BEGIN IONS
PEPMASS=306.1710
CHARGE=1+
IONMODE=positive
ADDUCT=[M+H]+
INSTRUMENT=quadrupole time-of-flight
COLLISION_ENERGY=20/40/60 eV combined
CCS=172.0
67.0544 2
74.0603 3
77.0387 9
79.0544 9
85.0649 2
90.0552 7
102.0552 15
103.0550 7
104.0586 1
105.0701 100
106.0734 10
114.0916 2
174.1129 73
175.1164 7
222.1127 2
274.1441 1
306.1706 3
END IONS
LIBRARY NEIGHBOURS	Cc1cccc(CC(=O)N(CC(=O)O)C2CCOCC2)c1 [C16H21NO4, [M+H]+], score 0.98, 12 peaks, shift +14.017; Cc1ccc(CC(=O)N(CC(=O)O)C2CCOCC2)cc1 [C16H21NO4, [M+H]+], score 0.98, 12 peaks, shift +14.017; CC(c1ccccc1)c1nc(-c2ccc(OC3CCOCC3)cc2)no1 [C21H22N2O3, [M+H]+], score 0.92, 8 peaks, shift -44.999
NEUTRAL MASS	305.1627
CANDIDATE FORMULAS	C10H20F5N5 (-0.5 ppm), C10H23N7O2S (+1.1 ppm), C17H23NO4 (+3.3 ppm), C11H24N5O3P (+6.7 ppm), C8H22F3N7S (+9.1 ppm); 18 CHNOPSFCl formulas within 10 ppm
FORMULA	C17H23NO4
SMILES	C(C(=O)OC)N(C(=O)Cc1ccccc1C)C1CCOCC1
